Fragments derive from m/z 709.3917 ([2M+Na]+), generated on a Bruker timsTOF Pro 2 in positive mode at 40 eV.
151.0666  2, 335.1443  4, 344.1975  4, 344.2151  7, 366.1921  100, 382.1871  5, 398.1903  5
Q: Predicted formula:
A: C18H25N5O2
